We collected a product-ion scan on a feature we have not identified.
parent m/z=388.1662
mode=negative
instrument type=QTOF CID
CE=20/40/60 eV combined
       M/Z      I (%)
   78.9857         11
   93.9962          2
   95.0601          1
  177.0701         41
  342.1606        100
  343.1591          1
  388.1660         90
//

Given [M+HCOO]-, one obtains M = 388.1662 - 44.9982 = 343.1680 Da.
formula_candidates=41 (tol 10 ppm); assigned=C14H25N5O3S; error=+0.5 ppm; rdbe=5
Proposed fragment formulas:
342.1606 C14H24N5O3S-, loss of formic acid from the adduct (CH2O2)
177.0701 C6H13N2O2S-, loss of C9H13N3O3
78.9857 CH3O2S-, loss of C14H23N5O3
Parts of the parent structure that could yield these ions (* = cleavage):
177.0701 *NC1CCN(S(C)(=O)=O)CC1
78.9857 *S(C)(=O)=O
Pretty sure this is 3-[1-(1,5-dimethyl-1H-pyrazol-4-yl)ethyl]-1-(1-methanesulfonylpiperidin-4-yl)urea, C14H25N5O3S, SMILES Cc1c(C(C)NC(=O)NC2CCN(S(C)(=O)=O)CC2)cnn1C.
Similar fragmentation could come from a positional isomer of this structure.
